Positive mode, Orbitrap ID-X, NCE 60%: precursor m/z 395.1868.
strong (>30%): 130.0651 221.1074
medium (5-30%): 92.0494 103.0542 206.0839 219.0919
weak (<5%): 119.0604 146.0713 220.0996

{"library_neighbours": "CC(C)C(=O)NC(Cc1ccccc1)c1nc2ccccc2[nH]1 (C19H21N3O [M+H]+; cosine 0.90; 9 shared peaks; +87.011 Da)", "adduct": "[M+H]+", "formula": "C25H22N4O", "fragments": "221.1074 C15H13N2+; 219.0919 C15H11N2+; 130.0651 C9H8N+", "groups": "amide; benzene ring; indole; imidazole", "smiles": "O=C(Cn1ccc2ccccc21)NC(Cc1ccccc1)c1nc2ccccc2[nH]1"}
